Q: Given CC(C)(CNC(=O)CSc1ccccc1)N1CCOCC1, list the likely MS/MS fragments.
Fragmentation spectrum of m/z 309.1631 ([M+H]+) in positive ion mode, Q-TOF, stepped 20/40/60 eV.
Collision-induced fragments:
70.066 [4%] [C4H8N+] / 72.081 [56%] [C4H10N+] / 88.076 [28%] [C4H10NO+] / 123.027 [47%] [C7H7S+] / 222.095 [100%] [C12H16NOS+] / 224.093 [6%] / 309.164 [92%] [C16H25N2O2S+]
CCS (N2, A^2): 168.7
